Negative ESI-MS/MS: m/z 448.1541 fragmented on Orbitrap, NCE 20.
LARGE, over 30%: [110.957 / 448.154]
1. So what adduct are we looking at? [M-H]-
2. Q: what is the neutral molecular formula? C24H24ClN5O2
